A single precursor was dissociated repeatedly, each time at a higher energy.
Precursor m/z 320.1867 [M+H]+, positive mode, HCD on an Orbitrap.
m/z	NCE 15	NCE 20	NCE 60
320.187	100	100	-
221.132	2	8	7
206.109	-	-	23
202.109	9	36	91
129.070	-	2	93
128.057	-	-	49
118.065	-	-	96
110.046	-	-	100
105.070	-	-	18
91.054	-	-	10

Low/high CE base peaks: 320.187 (C19H22N5+) / 110.046 (C3H4N5+).
Fragments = 206.109 C16H14+; 202.109 C10H12N5+; 129.070 C10H9+; 118.065 C8H8N+; 110.046 C3H4N5+; 105.070 C8H9+; 91.054 C7H7+
Formula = C19H21N5
Smiles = Cc1ccc(C2CC(c3cccc(C)c3)n3nc(N)nc3N2)cc1
